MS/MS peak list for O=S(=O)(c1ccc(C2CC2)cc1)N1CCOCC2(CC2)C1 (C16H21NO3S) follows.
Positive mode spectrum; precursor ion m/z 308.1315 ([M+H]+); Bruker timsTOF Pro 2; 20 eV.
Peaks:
110.098:19[C7H12N+] 114.091:4[C6H12NO+] 117.067:7 117.072:5 127.100:40[C7H13NO+] 142.088:10 165.036:22[C9H9OS+] 181.032:100[C9H9O2S+] 224.074:90[C11H14NO2S+] 242.086:31[C11H16NO3S+] 280.101:4[C14H18NO3S+] 308.133:48[C16H22NO3S+]
Collision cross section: 169.1
